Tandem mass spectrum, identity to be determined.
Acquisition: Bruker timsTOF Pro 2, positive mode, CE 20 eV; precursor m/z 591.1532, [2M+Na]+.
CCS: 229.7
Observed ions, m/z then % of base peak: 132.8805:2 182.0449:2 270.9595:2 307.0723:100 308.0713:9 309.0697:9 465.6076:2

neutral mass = 284.0831
fragments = 307.0723 C12H16N2NaO4S+
formula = C12H16N2O4S
groups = amide, sulfonamide, benzene ring, morpholine
smiles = CC1OCCN(S(=O)(=O)c2ccccc2)C1C(N)=O
